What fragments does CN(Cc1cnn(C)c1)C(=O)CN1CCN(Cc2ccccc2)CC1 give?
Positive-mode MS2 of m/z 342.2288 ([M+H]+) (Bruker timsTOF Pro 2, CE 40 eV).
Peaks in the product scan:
70.0650 (75), 82.0647 (25), 91.0544 (307), 95.0604 (900), 97.0760 (96), 98.0843 (61), 123.0559 (52), 124.0636 (160), 139.0869 (999), 146.0973 (124), 155.1051 (66), 189.1394 (359)
